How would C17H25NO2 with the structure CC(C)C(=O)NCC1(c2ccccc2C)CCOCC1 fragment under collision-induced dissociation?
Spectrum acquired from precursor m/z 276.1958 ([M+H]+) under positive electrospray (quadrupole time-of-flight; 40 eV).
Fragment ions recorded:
# tall
105.071 [C8H9+] 128.063 [C10H8+] 143.086 [C11H11+]
# medium
77.039 [C6H5+] 79.055 [C6H7+] 88.076 [C4H10NO+] 97.065 [C6H9O+] 117.071 [C9H9+] 127.055 [C10H7+] 130.078 [C10H10+] 131.086 [C10H11+] 141.070 [C11H9+] 142.078 [C11H10+] 145.102 [C11H13+] 156.094 [C12H12+] 159.117 [C12H15+] 171.117 [C13H15+]
# short
96.081 [C6H10N+] 115.054 [C9H7+] 119.086 [C9H11+]
